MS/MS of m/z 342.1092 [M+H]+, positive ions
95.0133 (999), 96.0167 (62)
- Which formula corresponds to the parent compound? C17H15N3O5
- Peak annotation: 95.0133 C5H3O2+
- 2D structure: o1nc(-c2ccc(C(=O)OC)cc2)nc1C(C)NC(=O)c1ccoc1
- Which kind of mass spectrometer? Bruker timsTOF Pro 2
- Collision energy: 40 eV
- Collision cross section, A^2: 183.6
